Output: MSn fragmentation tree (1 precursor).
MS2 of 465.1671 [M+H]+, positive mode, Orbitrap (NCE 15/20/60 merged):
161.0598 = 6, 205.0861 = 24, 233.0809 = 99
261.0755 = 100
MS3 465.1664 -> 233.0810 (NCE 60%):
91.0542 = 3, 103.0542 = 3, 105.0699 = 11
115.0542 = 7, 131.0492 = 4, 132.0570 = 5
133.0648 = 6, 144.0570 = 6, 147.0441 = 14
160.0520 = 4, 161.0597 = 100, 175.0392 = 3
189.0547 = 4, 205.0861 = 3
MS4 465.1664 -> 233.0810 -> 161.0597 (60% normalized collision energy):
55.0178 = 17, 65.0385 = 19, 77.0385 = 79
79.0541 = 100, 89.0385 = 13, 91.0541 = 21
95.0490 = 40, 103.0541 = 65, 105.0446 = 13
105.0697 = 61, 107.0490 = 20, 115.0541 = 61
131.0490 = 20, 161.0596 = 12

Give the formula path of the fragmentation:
C25H25N2O7+ -(C12H12N2O3)-> C13H13O4+ -(C3H4O2)-> C10H9O2+
Suggest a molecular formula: C25H24N2O7
What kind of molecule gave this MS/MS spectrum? Organic acids and derivatives / Carboxylic acids and derivatives
Putative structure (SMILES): COc1cc2oc(=O)c(CC(=O)NC(Cc3c[nH]c4ccccc34)C(=O)O)c(C)c2cc1OC
